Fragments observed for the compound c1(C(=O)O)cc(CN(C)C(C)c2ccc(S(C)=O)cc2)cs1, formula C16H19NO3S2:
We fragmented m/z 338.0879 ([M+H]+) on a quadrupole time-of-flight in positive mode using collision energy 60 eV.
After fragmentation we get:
strong (>30%): 77.0391 [C6H5+] 91.0546 [C7H7+] 103.0548 [C8H7+] 121.0651 141.0008 [C6H5O2S+]
medium (5-30%): 93.0703 97.0112 [C5H5S+] 120.0573
weak (<5%): 122.9906 [C6H3OS+] 150.0505 [C9H10S+]
